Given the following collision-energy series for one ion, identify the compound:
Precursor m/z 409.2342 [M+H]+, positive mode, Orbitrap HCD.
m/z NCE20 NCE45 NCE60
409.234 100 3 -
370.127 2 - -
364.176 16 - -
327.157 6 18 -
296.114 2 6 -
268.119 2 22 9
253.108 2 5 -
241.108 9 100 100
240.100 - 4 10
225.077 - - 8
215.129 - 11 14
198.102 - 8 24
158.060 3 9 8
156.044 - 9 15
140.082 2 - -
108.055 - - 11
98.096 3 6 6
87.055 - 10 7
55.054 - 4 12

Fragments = 364.176 C20H22N5O2+; 327.157 C16H19N6O2+; 268.119 C14H14N5O+; 55.054 C4H7+
Formula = C22H28N6O2
Smiles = Cc1cc2nn(CC(=O)N(C)C3CCCCC3)c(=O)n2c(Nc2ccccc2C)n1
